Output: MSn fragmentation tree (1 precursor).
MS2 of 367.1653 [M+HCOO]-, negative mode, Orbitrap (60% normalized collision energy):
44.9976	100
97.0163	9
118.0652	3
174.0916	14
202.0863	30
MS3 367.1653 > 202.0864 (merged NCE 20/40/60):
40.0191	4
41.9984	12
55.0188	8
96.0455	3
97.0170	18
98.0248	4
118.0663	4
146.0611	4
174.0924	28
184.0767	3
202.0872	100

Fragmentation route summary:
C21H23N2O4- -(C9H11NO2)-> C12H12NO2-
What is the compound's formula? C20H22N2O2. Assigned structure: Cc1ccc(N2CC(C(=O)NC(C)c3ccccc3)CC2=O)cc1. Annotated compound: 1-(4-methylphenyl)-5-oxo-N-(1-phenylethyl)pyrrolidine-3-carboxamide.
